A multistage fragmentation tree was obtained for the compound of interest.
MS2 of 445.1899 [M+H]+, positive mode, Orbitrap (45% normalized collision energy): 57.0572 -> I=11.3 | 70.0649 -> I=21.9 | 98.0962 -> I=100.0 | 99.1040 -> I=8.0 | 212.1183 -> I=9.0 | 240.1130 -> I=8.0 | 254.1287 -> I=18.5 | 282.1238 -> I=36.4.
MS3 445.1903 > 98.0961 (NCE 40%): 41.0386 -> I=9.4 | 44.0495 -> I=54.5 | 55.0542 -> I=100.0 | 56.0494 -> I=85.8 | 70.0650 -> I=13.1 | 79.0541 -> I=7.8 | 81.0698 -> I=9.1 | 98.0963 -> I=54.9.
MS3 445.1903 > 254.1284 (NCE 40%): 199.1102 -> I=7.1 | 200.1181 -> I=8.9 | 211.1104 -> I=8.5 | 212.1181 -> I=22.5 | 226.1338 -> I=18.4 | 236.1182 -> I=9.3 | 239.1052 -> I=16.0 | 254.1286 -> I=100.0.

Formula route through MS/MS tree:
C22H29N4O4S+ -(C16H17N3O4S)-> C6H12N+
C22H29N4O4S+ -(C7H13NO3S)-> C15H16N3O+
Based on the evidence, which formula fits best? C22H28N4O4S. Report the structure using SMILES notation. CCc1nn2c(c1-c1ccc(C)c(S(=O)(=O)N3CCCCCC3)c1)NC(=O)CCC2=O. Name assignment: 3-[3-(AZEPANE-1-SULFONYL)-4-METHYLPHENYL]-2-ETHYL-4H,5H,6H,7H,8H-PYRAZOLO[1,5-A][1,3]DIAZEPINE-5,8-DIONE.
